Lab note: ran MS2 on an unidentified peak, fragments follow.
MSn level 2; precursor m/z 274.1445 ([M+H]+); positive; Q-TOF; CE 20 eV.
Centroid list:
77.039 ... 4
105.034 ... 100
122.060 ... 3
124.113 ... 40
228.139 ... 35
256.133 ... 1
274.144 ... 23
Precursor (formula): C16H20NO3+. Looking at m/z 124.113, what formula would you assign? C8H14N+. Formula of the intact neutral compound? C16H19NO3. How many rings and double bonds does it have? 8. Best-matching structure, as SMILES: O=C(O)C1CC2CCCCC2N1C(=O)c1ccccc1.
